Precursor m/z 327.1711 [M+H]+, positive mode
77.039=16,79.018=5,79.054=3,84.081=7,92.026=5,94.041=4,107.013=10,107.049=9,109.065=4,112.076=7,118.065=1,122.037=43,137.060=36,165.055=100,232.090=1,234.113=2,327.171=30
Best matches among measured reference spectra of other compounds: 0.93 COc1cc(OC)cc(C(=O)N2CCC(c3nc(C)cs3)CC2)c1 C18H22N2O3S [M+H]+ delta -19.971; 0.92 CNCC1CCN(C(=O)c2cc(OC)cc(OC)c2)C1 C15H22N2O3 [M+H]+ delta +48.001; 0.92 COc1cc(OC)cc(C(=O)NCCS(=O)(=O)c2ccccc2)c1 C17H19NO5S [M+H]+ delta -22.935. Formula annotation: C19H22N2O3. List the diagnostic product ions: 77.039 = phenyl. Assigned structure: COc1cc(OC)cc(C(=O)N2CCC(Nc3ccccc3)C2)c1. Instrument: Bruker timsTOF Pro 2. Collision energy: 20/40/60 eV combined. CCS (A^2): 180.6.
